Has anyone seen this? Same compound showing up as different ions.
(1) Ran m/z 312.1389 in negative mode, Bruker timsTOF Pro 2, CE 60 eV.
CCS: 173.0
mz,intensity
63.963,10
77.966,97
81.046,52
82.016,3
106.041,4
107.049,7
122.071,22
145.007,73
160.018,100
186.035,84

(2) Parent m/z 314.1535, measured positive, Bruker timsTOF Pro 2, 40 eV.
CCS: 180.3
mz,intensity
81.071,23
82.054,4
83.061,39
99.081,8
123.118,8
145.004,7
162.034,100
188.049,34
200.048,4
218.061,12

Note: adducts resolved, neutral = 313.1462 from 312.1389 as [M-H]-, 313.1462 from 314.1535 as [M+H]+.
1. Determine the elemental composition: C14H23N3O3S
2. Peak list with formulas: from the [M+H]+ precursor, 218.061 C7H12N3O3S+; 123.118 C9H15+; 99.081 C6H11O+; 83.061 C4H7N2+; 81.071 C6H9+
3. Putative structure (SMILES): c1(S(=O)(=O)NC2CCOC3(CCCCC3)C2)ccnn1C
4. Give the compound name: 1-methyl-N-{1-oxaspiro[5.5]undecan-4-yl}-1H-pyrazole-5-sulfonamide
